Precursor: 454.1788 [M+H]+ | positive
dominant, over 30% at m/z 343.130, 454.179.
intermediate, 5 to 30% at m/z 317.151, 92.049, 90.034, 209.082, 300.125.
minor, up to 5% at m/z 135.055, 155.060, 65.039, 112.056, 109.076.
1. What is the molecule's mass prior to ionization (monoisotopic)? 453.1713
2. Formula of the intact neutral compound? C25H20FN7O
3. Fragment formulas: 343.130 C19H15N6O+, 317.151 C18H17N6+, 209.082 C12H9N4+, 92.049 C6H6N+, 90.034 C6H4N+
4. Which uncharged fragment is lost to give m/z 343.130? C6H6FN
5. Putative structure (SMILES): Cn1cc(-c2ccc3c(Nc4cccc(NC(=O)Nc5cccc(F)c5)c4)ncnc3c2)cn1
6. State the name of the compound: SP-96
7. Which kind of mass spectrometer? Orbitrap ID-X, MSn scans merged into one pseudo-MS2
8. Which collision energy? stepped or merged NCE 20/40/45/60
